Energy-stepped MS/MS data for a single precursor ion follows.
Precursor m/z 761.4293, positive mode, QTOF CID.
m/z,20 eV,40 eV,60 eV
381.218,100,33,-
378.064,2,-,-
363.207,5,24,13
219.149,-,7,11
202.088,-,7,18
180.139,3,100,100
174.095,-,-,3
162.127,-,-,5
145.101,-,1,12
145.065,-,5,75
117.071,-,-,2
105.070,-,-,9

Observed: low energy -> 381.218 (C23H29N2O3+) base peak; high energy -> 180.139 (C11H18NO+) base peak.
1. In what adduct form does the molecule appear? [2M+H]+
2. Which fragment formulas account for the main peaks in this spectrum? 381.218 C23H29N2O3+, 363.207 C23H27N2O2+, 219.149 C13H19N2O+, 202.088 C12H12NO2+, 180.139 C11H18NO+, 145.101 C11H13+, 145.065 C10H9O+
3. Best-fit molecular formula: C23H28N2O3
4. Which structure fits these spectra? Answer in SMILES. c1cc2c(cc1C(=O)NCC(=O)NCC(CO)Cc1ccc(C)cc1)CCC2
